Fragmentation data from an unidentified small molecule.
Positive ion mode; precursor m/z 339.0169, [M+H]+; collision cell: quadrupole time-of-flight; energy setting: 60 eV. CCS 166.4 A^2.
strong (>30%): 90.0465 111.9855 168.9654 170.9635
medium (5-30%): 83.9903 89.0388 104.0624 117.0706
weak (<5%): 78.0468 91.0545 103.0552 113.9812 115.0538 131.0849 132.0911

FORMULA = C14H15BrN2OS
RDBE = 8
SMILES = CC(C)(CNC(=O)c1cscn1)c1ccc(Br)cc1
